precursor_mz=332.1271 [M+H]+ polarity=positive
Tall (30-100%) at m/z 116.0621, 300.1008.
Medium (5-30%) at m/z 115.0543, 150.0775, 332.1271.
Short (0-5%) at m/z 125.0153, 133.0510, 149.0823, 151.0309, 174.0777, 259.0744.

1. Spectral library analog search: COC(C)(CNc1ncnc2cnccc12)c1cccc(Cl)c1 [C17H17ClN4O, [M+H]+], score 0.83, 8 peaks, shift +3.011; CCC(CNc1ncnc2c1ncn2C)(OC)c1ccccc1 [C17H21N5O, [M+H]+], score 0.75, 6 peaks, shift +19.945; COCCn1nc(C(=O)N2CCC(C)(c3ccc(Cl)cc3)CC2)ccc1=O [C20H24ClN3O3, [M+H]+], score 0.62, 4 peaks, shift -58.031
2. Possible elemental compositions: C15H18N5O2P (0.0 ppm), C11H23F2N3O2S2 (-0.5 ppm), C16H18ClN5O (-0.5 ppm); 29 CHNOPSFCl formulas within 5 ppm
3. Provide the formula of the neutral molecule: C16H18ClN5O
4. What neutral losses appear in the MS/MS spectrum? CH4O (methanol) to 300.1008
5. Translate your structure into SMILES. COC(C)(CNc1ncnc2c1cnn2C)c1cccc(Cl)c1
6. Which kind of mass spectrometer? Orbitrap ID-X
7. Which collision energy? merged NCE 20/30/60
